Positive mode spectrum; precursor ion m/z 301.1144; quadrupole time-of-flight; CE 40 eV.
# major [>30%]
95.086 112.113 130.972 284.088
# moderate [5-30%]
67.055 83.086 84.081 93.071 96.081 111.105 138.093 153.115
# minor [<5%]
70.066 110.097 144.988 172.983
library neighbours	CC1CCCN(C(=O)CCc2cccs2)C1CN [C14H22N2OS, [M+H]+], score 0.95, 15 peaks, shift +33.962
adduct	[M+H]+
formula	C14H21ClN2OS
fragments	284.088 C14H19ClNOS+; 153.115 C9H15NO+; 130.972 C5H4ClS+; 112.113 C7H14N+; 111.105 C7H13N+; 96.081 C6H10N+; 95.086 C7H11+; 67.055 C5H7+
neutral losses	H3N (ammonia) to 284.088
diagnostic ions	84.081 = tetrahydropyridinium (piperidine type)
smiles	c1sc(CCC(=O)N2CCCC(C)C2CN)cc1Cl
